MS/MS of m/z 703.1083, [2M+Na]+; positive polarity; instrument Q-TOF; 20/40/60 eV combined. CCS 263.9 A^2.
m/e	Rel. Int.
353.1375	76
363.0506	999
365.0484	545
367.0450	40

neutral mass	340.0606
formula	C13H14Cl2N6O
smiles	O=C(Cn1cncn1)N1CCN(c2ncc(Cl)cc2Cl)CC1
name	1-[4-(3,5-dichloropyridin-2-yl)piperazin-1-yl]-2-(1H-1,2,4-triazol-1-yl)ethan-1-one
